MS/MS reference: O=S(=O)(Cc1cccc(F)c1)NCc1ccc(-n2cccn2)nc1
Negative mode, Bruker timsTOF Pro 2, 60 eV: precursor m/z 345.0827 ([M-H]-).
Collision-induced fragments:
LARGE, over 30%: [109.0453 [C7H6F-] 63.9623 [O2S-]]
MEDIUM, 5 to 30%: [128.0723 89.0396 [C7H5-]]
SMALL, up to 5%: [134.0416 121.0397 77.9631]
Ion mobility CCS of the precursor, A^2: 181.2
